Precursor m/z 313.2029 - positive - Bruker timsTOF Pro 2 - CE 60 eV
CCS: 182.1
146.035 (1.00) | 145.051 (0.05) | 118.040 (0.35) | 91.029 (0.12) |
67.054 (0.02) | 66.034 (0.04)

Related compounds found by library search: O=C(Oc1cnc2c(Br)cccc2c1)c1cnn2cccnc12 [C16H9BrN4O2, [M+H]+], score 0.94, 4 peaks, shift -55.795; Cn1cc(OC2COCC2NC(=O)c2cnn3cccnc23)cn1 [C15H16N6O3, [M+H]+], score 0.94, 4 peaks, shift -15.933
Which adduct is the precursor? [M+H]+
Write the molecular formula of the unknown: C18H24N4O
Annotate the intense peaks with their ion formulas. 146.035 C7H4N3O+, 145.051 C7H5N4+, 118.040 C6H4N3+
What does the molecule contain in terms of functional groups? amide, pyrrolidine, imidazole, pyrimidine
Elucidated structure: O=C(c1cn2cccnc2n1)N1CCCC1CC1CCCCC1
